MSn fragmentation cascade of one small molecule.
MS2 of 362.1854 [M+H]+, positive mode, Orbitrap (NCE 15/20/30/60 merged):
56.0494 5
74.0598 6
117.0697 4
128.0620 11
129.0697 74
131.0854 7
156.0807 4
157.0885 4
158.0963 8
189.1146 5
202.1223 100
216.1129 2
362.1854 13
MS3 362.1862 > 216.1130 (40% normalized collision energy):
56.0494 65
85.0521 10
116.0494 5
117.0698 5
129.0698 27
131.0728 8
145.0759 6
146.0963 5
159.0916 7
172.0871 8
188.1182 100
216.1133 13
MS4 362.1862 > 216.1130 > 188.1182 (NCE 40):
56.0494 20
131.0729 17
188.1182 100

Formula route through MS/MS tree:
C22H24N3O2+ -(C10H10O)-> C12H14N3O+ -(CO)-> C11H14N3+
Formula	C22H23N3O2
Smiles	Cc1ccccc1-c1noc(CN2CCOC3(CCc4ccccc43)C2)n1
